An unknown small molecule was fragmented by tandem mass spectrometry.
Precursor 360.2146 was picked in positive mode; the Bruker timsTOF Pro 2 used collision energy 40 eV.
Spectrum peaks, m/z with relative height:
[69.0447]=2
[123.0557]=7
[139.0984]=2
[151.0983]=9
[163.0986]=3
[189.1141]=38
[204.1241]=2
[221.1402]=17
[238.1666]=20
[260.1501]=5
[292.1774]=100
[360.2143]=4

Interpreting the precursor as [M+H]+ gives M = 360.2146 - 1.0073, i.e. 359.2073 Da.
There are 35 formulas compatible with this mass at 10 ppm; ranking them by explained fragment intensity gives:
C17H25N7O2 +1.0 ppm, 100%
C16H29N3O6 +4.7 ppm, 100%
C15H24F3N7 +7.8 ppm, 100%
C17H30FN3O2S +8.5 ppm, 100%
Both C17H25N7O2 and C16H29N3O6 account for the product ions equally. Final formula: C17H25N7O2 (+1.0 ppm, RDBE 9).
Interpreting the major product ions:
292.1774 C14H22N5O2+, loss of C3H4N2
260.1501 C13H18N5O+, loss of C4H8N2O
238.1666 C11H20N5O+, loss of C6H6N2O
221.1402 C11H17N4O+, loss of C6H9N3O
189.1141 C10H13N4+, loss of C7H13N3O2
163.0986 C8H11N4+, loss of C9H15N3O2
151.0983 C7H11N4+, loss of C10H15N3O2
123.0557 C6H7N2O+, loss of C11H19N5O
Q: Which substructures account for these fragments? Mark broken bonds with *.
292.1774 *CCC(=O)NC1CN(c2ccnc(N(C)C)n2)CC1OC
260.1501 *CCC(=O)NC1CN(c2ccnc(N(C)C)n2)CC1*
238.1666 *NC1CN(c2ccnc(N(C)C)n2)CC1OC
221.1402 *C1CN(c2ccnc(N(C)C)n2)CC1OC
The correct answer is rac-N-[(3R,4S)-1-[2-(dimethylamino)pyrimidin-4-yl]-4-methoxypyrrolidin-3-yl]-3-(1H-pyrazol-1-yl)propanamide, C17H25N7O2, SMILES COC1CN(c2ccnc(N(C)C)n2)CC1NC(=O)CCn1cccn1.
